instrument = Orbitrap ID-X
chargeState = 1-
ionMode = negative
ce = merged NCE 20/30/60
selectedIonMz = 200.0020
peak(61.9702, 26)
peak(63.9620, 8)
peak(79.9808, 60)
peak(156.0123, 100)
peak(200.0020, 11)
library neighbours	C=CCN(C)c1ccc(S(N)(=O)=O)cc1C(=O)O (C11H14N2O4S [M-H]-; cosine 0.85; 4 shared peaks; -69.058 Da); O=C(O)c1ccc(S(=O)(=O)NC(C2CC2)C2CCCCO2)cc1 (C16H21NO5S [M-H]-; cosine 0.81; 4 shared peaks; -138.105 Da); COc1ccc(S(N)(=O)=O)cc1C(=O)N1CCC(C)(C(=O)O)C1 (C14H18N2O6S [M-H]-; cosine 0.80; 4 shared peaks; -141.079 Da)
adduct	[M-H]-
formula	C7H7NO4S
fragments	156.0123 C6H6NO2S-; 79.9808 H2NO2S-; 61.9702 NOS-
class	Benzenesulfonamides
smiles	NS(=O)(=O)c1ccc(C(=O)O)cc1
name	4-Sulfamoylbenzoic acid
